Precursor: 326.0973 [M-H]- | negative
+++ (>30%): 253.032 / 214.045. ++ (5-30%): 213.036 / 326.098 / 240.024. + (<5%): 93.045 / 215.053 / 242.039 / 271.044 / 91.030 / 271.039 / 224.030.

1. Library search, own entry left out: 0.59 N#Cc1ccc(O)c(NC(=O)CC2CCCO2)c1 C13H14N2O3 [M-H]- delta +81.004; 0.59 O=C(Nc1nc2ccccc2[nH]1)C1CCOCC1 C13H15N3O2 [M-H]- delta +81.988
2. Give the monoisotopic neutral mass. 327.1041
3. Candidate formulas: C17H17N3O2S (+1.3 ppm), C16H22ClNO2S (-4.3 ppm), C11H20Cl2FN5O (+5.1 ppm), C10H14FN9OS (+6.0 ppm), C10H17F3N5O2P (-8.0 ppm); 56 CHNOPSFCl formulas within 10 ppm
4. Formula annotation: C17H17N3O2S
5. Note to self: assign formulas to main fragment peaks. 240.024 C12H6N3OS-, 214.045 C11H8N3S-
6. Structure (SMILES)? O=C(COCC1CC1)Nc1c(-c2cccs2)nc2ccccn12
7. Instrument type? Bruker timsTOF Pro 2
8. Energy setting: 40 eV
9. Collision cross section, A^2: 180.3
